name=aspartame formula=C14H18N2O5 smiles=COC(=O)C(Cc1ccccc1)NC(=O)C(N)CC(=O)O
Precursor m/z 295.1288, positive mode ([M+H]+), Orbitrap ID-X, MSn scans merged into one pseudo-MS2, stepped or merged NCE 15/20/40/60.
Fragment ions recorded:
strong (>30%): 120.0806 [C8H10N+] 180.1020 [C10H14NO2+] 235.1078 [C12H15N2O3+]
medium (5-30%): 88.0391 [C3H6NO2+] 91.0541 [C7H7+] 103.0541 [C8H7+] 121.0646 [C8H9O+] 130.0650 [C9H8N+] 175.0867 [C10H11N2O+] 200.0706 [C12H10NO2+] 260.0918 [C14H14NO4+] 295.1291 [C14H19N2O5+]
